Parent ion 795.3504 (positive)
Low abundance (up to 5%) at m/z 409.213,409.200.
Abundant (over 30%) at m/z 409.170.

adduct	[2M+Na]+
neutral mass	386.1806
formula	C22H24F2N2O2
instrument	Bruker timsTOF Pro 2
collision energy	20/40/60 eV combined
ccs	268.9
